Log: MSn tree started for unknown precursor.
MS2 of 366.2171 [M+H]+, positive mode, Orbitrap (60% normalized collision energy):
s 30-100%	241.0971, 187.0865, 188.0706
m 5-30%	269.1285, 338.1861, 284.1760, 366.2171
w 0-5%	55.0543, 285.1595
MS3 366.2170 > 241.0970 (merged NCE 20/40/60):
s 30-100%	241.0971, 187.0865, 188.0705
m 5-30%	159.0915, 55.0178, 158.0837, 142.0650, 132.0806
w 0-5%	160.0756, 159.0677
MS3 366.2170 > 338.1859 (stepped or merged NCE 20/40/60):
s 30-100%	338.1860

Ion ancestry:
C22H28N3O2+ -(C8H15N)-> C14H13N2O2+
C22H28N3O2+ -(C2H4)-> C20H24N3O2+
FORMULA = C22H27N3O2
SMILES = Cc1ccc2c(C(=O)N3CCCCCC3)cc(NC(=O)C3CCC3)cc2n1
NAME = N-[5-(AZEPANE-1-CARBONYL)-2-METHYLQUINOLIN-7-YL]CYCLOBUTANECARBOXAMIDE
